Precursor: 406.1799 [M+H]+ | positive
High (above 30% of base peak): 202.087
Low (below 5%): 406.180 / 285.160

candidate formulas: C20H27N3O4S (+1.0 ppm), C20H25ClFN5O (-1.3 ppm), C10H25F2N9O4S (+2.0 ppm); 58 CHNOPSFCl formulas within 5 ppm
formula: C20H27N3O4S
fragments: 202.087 C12H12NO2+
rdbe: 9
groups: amide, lactam, sulfonamide, benzene ring, piperidine
smiles: O=C1CCCN1Cc1ccc(C(=O)N2CCCC(N3CCCS3(=O)=O)C2)cc1
instrument: Orbitrap ID-X
collision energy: NCE 30
